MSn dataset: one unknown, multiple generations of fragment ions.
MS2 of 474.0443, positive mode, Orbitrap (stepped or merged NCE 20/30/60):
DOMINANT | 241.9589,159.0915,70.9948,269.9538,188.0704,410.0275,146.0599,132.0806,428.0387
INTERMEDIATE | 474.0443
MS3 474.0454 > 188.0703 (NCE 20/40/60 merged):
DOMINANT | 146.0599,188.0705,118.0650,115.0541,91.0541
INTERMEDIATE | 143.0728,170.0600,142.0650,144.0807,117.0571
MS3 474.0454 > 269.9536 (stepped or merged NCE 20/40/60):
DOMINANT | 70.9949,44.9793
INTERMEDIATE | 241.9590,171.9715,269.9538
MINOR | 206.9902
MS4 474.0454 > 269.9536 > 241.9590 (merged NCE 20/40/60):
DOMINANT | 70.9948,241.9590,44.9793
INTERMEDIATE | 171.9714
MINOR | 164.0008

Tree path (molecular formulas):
C22H18Cl2N3O3S+ -(C11H8Cl2N2OS)-> C11H10NO2+
C22H18Cl2N3O3S+ -(C11H12N2O2)-> C11H6Cl2NOS+ -(CO)-> C10H6Cl2NS+
Which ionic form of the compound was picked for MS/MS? [M+H]+. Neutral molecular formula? C22H17Cl2N3O3S. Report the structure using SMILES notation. O=C(Cc1csc(-c2c(Cl)cccc2Cl)n1)NC(Cc1c[nH]c2ccccc12)C(=O)O.
